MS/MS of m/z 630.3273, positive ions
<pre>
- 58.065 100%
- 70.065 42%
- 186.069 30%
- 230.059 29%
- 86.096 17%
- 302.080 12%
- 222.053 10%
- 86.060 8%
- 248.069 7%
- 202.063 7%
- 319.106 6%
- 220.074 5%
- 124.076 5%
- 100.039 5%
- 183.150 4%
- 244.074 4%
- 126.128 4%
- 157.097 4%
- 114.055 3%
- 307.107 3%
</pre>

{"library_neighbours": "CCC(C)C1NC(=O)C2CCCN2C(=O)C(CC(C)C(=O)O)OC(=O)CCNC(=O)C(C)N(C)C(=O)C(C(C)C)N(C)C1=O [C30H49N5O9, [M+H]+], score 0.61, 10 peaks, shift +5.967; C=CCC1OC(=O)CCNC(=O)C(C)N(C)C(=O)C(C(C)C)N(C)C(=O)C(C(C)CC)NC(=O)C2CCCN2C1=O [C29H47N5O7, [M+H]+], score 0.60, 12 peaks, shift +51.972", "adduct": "[M+H]+", "neutral_mass": "629.3191", "formula": "C29H48ClN5O8", "class": "Depsipeptides", "smiles": "CCC(C)C1NC(=O)C2CCCN2C(=O)C(CC(O)CCl)OC(=O)CCNC(=O)C(C)N(C)C(=O)C(C(C)C)N(C)C1=O", "name": "Destruxin chl", "reported_from": "Metarhizium anisopliae", "instrument": "Orbitrap ID-X", "collision_energy": "60% (normalized)"}
